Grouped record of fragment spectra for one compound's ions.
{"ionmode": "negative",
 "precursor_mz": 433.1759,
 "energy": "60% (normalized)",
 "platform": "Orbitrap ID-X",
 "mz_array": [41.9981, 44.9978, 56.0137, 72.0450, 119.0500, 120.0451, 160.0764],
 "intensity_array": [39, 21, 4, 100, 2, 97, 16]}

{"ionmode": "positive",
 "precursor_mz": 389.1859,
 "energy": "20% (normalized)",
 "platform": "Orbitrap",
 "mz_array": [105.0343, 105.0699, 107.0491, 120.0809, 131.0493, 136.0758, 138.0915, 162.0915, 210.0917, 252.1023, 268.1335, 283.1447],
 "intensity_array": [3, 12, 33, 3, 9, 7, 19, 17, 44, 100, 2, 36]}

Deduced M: 388.1777 from 433.1759 as [M+HCOO]-, 388.1786 from 389.1859 as [M+H]+.
Neutral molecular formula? C24H24N2O3
Formula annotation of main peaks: from the [M+HCOO]- precursor, 160.0764 C10H10NO-, 120.0451 C7H6NO-, 72.0450 C3H6NO-, 56.0137 C2H2NO-, 41.9981 CNO-
Output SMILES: CN(Cc1ccc(O)cc1)C(=O)CC(NC(=O)c1ccccc1)c1ccccc1
